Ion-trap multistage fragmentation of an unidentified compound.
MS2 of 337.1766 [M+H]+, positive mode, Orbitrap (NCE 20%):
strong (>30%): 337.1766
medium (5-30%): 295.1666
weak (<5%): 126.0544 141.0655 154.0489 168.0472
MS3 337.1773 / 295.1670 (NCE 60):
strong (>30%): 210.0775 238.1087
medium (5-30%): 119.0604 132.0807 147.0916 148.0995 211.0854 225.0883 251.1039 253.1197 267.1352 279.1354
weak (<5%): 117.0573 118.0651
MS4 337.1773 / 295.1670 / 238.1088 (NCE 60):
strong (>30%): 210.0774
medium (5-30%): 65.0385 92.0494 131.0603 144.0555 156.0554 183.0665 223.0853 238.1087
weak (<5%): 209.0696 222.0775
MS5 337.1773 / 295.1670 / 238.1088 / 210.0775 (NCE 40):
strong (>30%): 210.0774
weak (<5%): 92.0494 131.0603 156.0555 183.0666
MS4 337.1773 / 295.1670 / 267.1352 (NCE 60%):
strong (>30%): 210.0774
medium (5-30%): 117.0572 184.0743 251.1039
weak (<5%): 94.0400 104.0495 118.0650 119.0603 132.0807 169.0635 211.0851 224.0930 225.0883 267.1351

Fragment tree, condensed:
C18H21N6O+, minus C2H2O gives C16H19N6+, minus C3H7N gives C13H12N5+, minus C2H4 gives C11H8N5+
C18H21N6O+, minus C2H2O gives C16H19N6+, minus C2H4 gives C14H15N6+
Formula: C18H20N6O
Smiles: CCn1cnc2c(Nc3ccc(N(C(C)=O)C4CC4)cc3)ncnc21
